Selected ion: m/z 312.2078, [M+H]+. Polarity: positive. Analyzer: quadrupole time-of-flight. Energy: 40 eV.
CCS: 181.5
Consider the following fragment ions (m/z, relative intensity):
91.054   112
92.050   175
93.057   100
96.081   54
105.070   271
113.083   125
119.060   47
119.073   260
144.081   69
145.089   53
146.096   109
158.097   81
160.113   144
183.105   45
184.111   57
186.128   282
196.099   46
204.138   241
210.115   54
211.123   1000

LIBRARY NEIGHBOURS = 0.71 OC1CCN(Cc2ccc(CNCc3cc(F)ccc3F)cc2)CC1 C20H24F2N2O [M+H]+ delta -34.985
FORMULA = C19H25N3O
SMILES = Cc1cccc(NCc2ccc(CN3CCC(O)CC3)cc2)n1
